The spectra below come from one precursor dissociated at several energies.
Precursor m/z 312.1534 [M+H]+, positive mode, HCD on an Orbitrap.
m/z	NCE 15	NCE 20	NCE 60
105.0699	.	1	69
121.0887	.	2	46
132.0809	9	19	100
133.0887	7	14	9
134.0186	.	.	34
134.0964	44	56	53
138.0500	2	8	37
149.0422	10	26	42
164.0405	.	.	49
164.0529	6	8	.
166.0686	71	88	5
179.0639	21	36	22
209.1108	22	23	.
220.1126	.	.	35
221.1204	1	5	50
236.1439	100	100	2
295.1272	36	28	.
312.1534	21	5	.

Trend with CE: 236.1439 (C17H18N+) dominant early, 132.0809 (C9H10N+) dominant late.
Fragments: 295.1272 C18H19N2S+, 236.1439 C17H18N+, 221.1204 C16H15N+, 220.1126 C16H14N+, 179.0639 C9H11N2S+, 166.0686 C9H12NS+, 164.0405 C8H8N2S+, 149.0422 C9H9S+
Formula: C18H21N3S
Smiles: c1ccc(C2(CC)NC(=S)N(c3ccc(C)c(C)c3)N2)cc1
